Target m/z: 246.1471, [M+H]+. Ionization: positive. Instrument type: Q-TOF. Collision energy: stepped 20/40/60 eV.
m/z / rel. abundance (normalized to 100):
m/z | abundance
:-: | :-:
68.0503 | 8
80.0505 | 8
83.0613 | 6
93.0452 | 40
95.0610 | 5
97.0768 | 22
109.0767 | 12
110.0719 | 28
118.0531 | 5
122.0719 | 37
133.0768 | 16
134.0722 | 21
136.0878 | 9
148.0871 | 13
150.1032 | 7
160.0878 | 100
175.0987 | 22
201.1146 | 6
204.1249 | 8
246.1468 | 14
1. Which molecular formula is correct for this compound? C11H15N7
2. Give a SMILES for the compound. Cc1cnc(N2CC(N)C(n3ccnn3)C2)nc1
